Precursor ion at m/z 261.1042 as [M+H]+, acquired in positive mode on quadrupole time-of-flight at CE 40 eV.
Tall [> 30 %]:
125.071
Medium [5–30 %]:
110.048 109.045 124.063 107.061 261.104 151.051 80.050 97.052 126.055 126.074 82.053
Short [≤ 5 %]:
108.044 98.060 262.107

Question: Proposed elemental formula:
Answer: C14H13FN2O2
Question: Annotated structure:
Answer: Cn1cc(NC(=O)Cc2ccccc2F)ccc1=O
